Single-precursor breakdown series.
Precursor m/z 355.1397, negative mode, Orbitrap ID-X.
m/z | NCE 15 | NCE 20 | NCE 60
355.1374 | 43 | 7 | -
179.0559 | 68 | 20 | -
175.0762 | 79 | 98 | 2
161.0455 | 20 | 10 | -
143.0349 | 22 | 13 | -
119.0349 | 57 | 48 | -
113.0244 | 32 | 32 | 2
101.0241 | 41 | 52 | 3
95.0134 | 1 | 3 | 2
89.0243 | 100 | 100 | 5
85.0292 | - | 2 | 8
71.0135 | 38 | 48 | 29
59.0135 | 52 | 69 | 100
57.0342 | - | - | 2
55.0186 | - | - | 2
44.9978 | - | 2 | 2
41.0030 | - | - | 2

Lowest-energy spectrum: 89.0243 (C3H5O3-) on top. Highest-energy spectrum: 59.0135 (C2H3O2-) on top.
{"adduct": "[M-H]-", "formula": "C17H24O8", "name": "(3R)-5-phenyl-3-[(2R,3R,4S,5S,6R)-3,4,5-trihydroxy-6-(hydroxymethyl)oxan-2-yl]oxypentanoic acid", "smiles": "O=C(O)CC(CCc1ccccc1)OC1OC(CO)C(O)C(O)C1O", "main_family": "Lamiaceae"}
